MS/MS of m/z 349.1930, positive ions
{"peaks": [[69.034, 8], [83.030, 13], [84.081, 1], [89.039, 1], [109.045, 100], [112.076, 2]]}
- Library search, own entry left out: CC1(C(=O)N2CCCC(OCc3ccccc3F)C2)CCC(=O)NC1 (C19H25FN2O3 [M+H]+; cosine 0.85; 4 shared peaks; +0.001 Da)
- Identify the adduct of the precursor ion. [M+H]+
- Exact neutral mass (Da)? 348.1849
- What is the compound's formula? C19H25FN2O3
- For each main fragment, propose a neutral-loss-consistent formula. 109.045 C7H6F+, 69.034 C4H5O+
- List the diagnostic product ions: 109.045 = fluorobenzyl
- What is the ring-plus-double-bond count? 8
- Proposed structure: CC1CC(=O)NC(C(=O)N2CCC(OCc3ccc(F)cc3)CC2)C1
- Instrument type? Bruker timsTOF Pro 2
- Collision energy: 60 eV
- CCS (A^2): 175.9
